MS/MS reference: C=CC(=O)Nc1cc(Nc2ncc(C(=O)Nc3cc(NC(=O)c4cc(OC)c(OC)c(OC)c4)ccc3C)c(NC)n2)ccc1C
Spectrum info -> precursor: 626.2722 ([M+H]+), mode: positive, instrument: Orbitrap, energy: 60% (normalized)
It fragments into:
intense, over 30%:
82.029 109.040 241.109
moderate, 5 to 30%:
55.018 66.034 108.056 127.050 195.066 202.098 211.099 225.078 229.109 239.094 256.120 292.120 310.131
